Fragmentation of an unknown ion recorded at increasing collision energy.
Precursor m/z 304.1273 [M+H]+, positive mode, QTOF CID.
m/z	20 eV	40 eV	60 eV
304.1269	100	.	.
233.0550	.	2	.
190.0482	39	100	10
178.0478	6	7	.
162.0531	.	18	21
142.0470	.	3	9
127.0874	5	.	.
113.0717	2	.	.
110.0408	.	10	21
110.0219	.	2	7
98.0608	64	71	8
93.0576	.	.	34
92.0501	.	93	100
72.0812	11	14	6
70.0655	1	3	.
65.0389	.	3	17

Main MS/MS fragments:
190.0482 C8H7F3NO+, 162.0531 C7H7F3N+, 98.0608 C5H8NO+, 93.0576 C6H7N+, 72.0812 C4H10N+
Neutral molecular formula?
C13H16F3N3O2
What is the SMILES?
c1(OCC(F)(F)F)ncccc1CNC(=O)N1CCCC1
